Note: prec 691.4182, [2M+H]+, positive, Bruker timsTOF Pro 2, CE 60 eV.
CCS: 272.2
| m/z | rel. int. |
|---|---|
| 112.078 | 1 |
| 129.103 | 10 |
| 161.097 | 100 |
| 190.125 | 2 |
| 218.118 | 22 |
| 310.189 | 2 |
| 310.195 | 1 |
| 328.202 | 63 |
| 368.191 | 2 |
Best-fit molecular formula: C19H27N3O3
Total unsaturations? 8
Suggested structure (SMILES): CC(C)(C)c1ccc(C(=O)NCC(=O)NC2CCNC(=O)CC2)cc1
